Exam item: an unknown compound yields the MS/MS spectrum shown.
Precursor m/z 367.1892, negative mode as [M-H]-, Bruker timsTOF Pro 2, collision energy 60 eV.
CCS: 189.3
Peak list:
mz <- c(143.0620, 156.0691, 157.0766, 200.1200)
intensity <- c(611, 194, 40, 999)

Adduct [M-H]- -> M = 367.1892 + 1.0073 = 368.1965 Da
55 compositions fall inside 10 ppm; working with C19H24N6O2 (+1.1 ppm; RDBE 11).
Breaking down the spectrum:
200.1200 C12H14N3-, loss of C7H9N3O2
157.0766 C10H9N2-, loss of C9H14N4O2
156.0691 C10H8N2-, loss of C9H15N4O2
143.0620 C9H7N2-, loss of C10H16N4O2
Candidate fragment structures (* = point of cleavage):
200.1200 *N1CCC(c2c[nH]c3ncccc23)CC1
These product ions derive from n1cccc2c(C3CCN(C(=O)Nc4cnn(CCOC)c4)CC3)c[nH]c12, molecular formula C19H24N6O2.
